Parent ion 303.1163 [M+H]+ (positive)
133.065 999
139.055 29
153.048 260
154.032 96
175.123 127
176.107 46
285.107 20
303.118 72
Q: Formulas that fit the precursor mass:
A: C16H18N2O2S (+0.4 ppm), C15H20ClFO3 (+1.7 ppm), C8H22N4O4S2 (+2.6 ppm); 22 CHNOPSFCl formulas within 5 ppm
Q: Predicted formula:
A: C16H18N2O2S
Q: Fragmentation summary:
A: 175.123 C11H15N2+, 153.048 C7H9N2S+, 133.065 C9H9O+
Q: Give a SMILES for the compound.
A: Cc1ccc(C(=O)NCCNC(=O)c2cccs2)cc1C
Q: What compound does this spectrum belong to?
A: N-(2-{[(3,4-dimethylphenyl)carbonyl]amino}ethyl)thiophene-2-carboxamide
Q: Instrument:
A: Orbitrap ID-X
Q: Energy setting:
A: NCE 20
